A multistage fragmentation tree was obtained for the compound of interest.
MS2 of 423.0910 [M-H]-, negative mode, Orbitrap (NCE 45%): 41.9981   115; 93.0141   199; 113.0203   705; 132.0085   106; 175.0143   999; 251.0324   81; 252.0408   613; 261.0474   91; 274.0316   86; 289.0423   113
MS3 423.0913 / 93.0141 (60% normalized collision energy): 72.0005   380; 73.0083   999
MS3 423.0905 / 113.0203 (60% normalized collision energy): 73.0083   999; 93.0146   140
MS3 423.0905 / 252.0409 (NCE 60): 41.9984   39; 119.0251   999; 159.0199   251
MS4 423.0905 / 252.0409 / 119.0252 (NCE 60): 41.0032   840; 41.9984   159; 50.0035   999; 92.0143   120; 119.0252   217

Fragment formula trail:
C21H13F2N4O4-, minus C15H11FN4O4 gives C6H2F-
C21H13F2N4O4-, minus C15H10N4O4 gives C6H3F2-
C21H13F2N4O4-, minus C8H7F2NO gives C13H6N3O3-
formula	C21H14F2N4O4
smiles	COc1ccc(-c2noc(-c3ccc(NC(=O)c4cc(F)cc(F)c4)cc3O)n2)cn1
